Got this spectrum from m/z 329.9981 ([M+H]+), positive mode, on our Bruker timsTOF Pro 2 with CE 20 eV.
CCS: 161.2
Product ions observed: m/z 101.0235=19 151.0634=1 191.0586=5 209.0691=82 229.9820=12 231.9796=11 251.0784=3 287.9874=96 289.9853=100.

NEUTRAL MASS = 328.9899
PRECURSOR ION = C12H13BrNO5+
FRAGMENTS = 287.9874 C10H11BrNO4+; 251.0784 C12H13NO5+; 229.9820 C8H9BrNO2+; 209.0691 C10H11NO4+; 191.0586 C10H9NO3+; 101.0235 C4H5O3+
NEUTRAL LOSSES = C2H2O (ketene) to 287.9874, Br (a bromine radical) to 251.0784
FORMULA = C12H12BrNO5
RDBE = 7
GROUPS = ester, amide, benzene ring, aryl bromide
SMILES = CC(=O)OCC(=O)Nc1cc2c(cc1Br)OCCO2
NAME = [(7-bromo-2,3-dihydro-1,4-benzodioxin-6-yl)carbamoyl]methyl acetate
